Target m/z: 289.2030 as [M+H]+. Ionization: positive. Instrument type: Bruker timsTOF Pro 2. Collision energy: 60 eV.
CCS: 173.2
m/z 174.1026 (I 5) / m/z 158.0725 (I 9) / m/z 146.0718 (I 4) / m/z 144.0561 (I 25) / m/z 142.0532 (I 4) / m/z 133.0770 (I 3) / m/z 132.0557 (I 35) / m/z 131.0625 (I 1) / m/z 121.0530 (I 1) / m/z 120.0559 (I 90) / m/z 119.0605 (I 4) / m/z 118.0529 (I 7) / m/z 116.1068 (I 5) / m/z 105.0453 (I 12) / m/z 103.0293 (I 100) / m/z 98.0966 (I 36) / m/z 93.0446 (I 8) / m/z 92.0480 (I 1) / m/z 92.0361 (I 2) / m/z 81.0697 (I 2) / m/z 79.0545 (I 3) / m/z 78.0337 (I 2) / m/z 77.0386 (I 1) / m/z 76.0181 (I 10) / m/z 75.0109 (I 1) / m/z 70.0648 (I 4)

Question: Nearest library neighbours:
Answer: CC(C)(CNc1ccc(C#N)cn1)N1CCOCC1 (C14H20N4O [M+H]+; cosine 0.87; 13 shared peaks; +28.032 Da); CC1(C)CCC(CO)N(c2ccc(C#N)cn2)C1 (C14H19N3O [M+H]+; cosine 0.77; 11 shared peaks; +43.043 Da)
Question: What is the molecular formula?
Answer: C16H24N4O
Question: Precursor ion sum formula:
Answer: C16H25N4O+
Question: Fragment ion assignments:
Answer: 158.0725 C9H8N3+, 132.0557 C7H6N3+, 120.0559 C6H6N3+, 105.0453 C6H5N2+, 103.0293 C6H3N2+, 98.0966 C6H12N+, 93.0446 C5H5N2+, 76.0181 C5H2N+
Question: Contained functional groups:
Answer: tertiary amine; nitrile; pyridine; morpholine
Question: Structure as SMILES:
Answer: CC1CN(C(C)(C)CNc2ccc(C#N)cn2)CC(C)O1
